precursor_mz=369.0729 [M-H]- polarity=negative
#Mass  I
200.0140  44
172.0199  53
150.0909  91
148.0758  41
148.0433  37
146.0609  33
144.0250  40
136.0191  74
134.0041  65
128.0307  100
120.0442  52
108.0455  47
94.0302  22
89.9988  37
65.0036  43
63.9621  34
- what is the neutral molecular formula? C16H16F2N2O4S
- PRECURSOR_FORMULA: C16H15F2N2O4S-
- What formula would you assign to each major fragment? 172.0199 C10H3FNO-; 134.0041 C7HFNO-; 128.0307 C6H4F2N-; 120.0442 C7H6NO-; 65.0036 C4HO-
- Give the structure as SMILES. O=C(Nc1cccc(F)c1F)c1ccc(S(=O)(=O)N2CCCCC2)o1
- MS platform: Bruker timsTOF Pro 2
- Energy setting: 60 eV
- Collision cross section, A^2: 181.1
